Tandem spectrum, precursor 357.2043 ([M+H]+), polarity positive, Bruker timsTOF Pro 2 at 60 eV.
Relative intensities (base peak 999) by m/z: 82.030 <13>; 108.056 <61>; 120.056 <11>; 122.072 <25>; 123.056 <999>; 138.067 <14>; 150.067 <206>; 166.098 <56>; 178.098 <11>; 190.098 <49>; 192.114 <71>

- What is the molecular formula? C18H24N6O2
- Compound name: 4-(1,3-dimethyl-1H-pyrazole-4-carbonyl)-2-[2-(pyrrolidin-1-yl)pyrimidin-4-yl]morpholine
- Propose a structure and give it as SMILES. Cc1nn(C)cc1C(=O)N1CCOC(c2ccnc(N3CCCC3)n2)C1
